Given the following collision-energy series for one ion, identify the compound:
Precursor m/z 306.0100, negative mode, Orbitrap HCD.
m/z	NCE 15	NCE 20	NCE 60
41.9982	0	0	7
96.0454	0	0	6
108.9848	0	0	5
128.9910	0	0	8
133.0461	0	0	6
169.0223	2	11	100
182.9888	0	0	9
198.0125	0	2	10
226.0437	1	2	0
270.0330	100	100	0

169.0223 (C9H7ClF-) becomes the base peak at high energy, while 270.0330 (C12H10ClFNO3-) holds that role at low energy.
1. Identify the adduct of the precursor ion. [M+Cl]-
2. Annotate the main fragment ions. 270.0330 C12H10ClFNO3-; 198.0125 C9H6ClFNO-; 169.0223 C9H7ClF-
3. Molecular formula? C12H11ClFNO3
4. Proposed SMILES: CN1C(=O)CC(C(=O)O)C1c1ccc(Cl)c(F)c1
